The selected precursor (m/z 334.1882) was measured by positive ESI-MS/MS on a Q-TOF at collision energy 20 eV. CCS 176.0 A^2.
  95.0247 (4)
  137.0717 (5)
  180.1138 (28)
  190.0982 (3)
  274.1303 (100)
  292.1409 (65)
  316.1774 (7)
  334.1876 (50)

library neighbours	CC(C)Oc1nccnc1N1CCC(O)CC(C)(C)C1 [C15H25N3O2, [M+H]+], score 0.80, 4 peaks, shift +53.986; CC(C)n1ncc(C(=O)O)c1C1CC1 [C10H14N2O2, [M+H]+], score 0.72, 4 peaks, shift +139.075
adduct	[M+H]+
formula	C16H23N5O3
smiles	Cc1noc(CC2(O)CCCN(C(=O)c3ccnn3C(C)C)C2)n1
name	3-[(3-methyl-1,2,4-oxadiazol-5-yl)methyl]-1-[1-(propan-2-yl)-1H-pyrazole-5-carbonyl]piperidin-3-ol
